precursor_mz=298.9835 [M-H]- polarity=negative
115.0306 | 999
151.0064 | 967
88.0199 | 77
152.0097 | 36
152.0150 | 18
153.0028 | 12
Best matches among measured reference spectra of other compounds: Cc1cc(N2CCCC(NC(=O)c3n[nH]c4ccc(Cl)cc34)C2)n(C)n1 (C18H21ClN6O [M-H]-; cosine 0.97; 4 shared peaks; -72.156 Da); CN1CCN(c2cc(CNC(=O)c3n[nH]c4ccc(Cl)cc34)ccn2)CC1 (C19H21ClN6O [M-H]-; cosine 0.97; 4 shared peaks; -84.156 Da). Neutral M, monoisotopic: 299.9906. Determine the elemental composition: C10H9ClN4OS2. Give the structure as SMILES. NC(=O)CSc1nnc(Nc2ccccc2Cl)s1. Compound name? 2-({5-[(2-chlorophenyl)amino]-1,3,4-thiadiazol-2-yl}sulfanyl)acetamide. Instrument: Bruker timsTOF Pro 2. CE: 60 eV. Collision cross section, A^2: 165.4.
